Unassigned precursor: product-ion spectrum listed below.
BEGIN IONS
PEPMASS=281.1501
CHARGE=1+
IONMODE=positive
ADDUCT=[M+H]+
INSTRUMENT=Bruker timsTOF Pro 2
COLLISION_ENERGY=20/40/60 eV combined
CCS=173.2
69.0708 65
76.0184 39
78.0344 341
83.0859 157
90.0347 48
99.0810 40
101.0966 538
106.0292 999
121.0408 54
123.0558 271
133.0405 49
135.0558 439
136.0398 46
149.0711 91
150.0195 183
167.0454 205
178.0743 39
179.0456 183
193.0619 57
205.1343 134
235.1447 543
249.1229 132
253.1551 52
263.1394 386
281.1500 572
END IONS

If [M+H]+ is correct, the neutral compound is 281.1501 - 1.0073 = 280.1428 Da.
There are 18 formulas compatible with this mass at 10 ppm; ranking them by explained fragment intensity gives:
C14H20N2O4 +1.8 ppm, 100%
C12H17FN6O -7.0 ppm, 76%
C14H21ClN4 -9.5 ppm, 53%
C12H17FN6O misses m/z 167.0454; C14H20N2O4 gets it as C7H7N2O3+.
Taking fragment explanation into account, C14H20N2O4 ranks highest (+1.8 ppm; RDBE 6).
Major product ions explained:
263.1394 C14H19N2O3+, loss of water (H2O)
235.1447 C13H19N2O2+, loss of formic acid (or H2O + CO) (CH2O2)
135.0558 C7H7N2O+, loss of C7H14O3
106.0292 C6H4NO+, loss of C8H17NO3
101.0966 C6H13O+, loss of C8H8N2O3
ID: COC(CNC(=O)c1ccnc(C(=O)O)c1)C(C)(C)C  FORMULA: C14H20N2O4
